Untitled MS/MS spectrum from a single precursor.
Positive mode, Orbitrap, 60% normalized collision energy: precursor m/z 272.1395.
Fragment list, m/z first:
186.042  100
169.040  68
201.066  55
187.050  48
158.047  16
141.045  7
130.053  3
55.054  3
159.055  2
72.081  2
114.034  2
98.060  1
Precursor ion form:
[M+H]+
Neutral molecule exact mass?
271.1321
Write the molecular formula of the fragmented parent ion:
C15H18N3O2+
Dominant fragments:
201.066 C11H9N2O2+; 187.050 C10H7N2O2+; 186.042 C10H6N2O2+; 169.040 C10H5N2O+; 158.047 C9H6N2O+; 141.045 C9H5N2+; 130.053 C8H6N2+
Assign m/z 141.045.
C9H5N2+
Losses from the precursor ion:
C4H9N (pyrrolidine) to 201.066
Top-ranked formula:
C15H17N3O2
Rings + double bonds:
9
Which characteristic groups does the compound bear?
methoxy, urea, benzene ring, pyridine, pyrrolidine
SMILES:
C1CCCN1C(=O)Nc1ccc2nc(OC)ccc2c1
